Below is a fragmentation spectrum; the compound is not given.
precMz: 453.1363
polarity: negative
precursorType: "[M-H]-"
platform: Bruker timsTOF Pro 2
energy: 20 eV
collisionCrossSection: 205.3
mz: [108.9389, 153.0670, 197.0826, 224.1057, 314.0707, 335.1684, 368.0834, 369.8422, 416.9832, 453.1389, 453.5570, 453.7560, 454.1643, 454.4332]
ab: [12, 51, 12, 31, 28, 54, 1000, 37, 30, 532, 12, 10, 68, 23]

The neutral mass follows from [M-H]- as 453.1363 + 1.0073 = 454.1436 Da.
Taking C20H27ClN4O4S from the 299 candidates at 10 ppm (-1.3 ppm error, RDBE 9).
My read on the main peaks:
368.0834 C16H19ClN3O3S-, loss of C4H7NO
153.0670 C7H9N2O2-, loss of C13H17ClN2O2S
Fragment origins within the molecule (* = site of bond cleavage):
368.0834 *CCC(=O)NCCNC(=O)C1CCCN(C(=O)c2cc(Cl)cs2)C1
153.0670 *NC(=O)CCN1CCCC1=O
Formula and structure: C20H27ClN4O4S; O=C(CCN1CCCC1=O)NCCNC(=O)C1CCCN(C(=O)c2cc(Cl)cs2)C1
